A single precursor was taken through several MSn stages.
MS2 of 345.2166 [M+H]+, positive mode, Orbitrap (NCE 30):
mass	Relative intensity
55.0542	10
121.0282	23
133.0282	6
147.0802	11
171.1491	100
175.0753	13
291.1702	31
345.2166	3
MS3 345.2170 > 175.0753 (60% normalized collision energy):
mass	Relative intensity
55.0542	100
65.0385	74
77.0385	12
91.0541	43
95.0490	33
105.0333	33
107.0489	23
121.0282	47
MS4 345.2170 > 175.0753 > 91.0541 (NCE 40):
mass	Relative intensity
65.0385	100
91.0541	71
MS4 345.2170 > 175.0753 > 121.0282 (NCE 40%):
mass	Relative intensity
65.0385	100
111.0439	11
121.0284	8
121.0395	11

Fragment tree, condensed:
C20H29N2O3+ -(C9H18N2O)-> C11H11O2+ -(C4H4O2)-> C7H7+
C20H29N2O3+ -(C9H18N2O)-> C11H11O2+ -(C4H6)-> C7H5O2+
FORMULA	C20H28N2O3
NAME	1-[2-(cyclopropylmethoxy)benzoyl]-4-(oxan-4-yl)piperazine
SMILES	O=C(c1ccccc1OCC1CC1)N1CCN(C2CCOCC2)CC1
